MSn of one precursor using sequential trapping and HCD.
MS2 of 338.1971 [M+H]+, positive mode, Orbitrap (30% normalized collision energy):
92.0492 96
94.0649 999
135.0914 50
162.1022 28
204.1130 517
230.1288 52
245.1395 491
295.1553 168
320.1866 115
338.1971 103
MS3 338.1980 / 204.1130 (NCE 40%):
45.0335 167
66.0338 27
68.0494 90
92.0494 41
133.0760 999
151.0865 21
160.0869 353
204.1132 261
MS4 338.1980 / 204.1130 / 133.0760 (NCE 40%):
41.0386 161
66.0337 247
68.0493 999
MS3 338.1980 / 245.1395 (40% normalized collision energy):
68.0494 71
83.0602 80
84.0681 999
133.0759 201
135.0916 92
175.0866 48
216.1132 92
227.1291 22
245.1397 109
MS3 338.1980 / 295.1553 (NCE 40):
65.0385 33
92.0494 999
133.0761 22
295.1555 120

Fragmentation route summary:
C19H24N5O+, minus C8H10N2 gives C11H14N3O+, minus C3H5NO gives C8H9N2+
C19H24N5O+, minus C6H7N gives C13H17N4O+
C19H24N5O+, minus C2H5N gives C17H19N4O+
Formula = C19H23N5O
Smiles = C1CN(C(=O)c2cc(C)nc(C3CC3)n2)CCN1Cc1cccnc1
